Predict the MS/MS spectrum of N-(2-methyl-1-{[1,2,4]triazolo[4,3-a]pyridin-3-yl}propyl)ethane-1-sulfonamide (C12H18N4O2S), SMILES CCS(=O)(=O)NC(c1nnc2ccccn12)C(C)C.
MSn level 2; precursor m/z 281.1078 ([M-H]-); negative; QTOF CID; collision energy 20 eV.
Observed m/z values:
93.0013 63 C2H5O2S-
118.0404 999 C6H4N3-
162.0592 656 C6H12NO2S-
281.1077 873 C12H17N4O2S-
